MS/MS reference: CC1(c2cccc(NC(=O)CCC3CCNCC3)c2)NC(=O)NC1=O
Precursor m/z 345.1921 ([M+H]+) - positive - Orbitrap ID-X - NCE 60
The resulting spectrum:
>30%	56.0493 [C3H6N+],82.0649 [C5H8N+],122.0962 [C8H12N+],140.1067 [C8H14NO+]
5-30%	44.0493 [C2H6N+],55.0540 [C4H7+],67.0540 [C5H7+],79.0540 [C6H7+],80.0492 [C5H6N+],81.0696 [C6H9+],93.0696 [C7H9+],94.0648 [C6H8N+],95.0853 [C7H11+],96.0804 [C6H10N+],97.0645 [C6H9O+],105.0696 [C8H9+],112.1117 [C7H14N+],118.0649 [C8H8N+],135.0914 [C8H11N2+],161.0710 [C9H9N2O+]
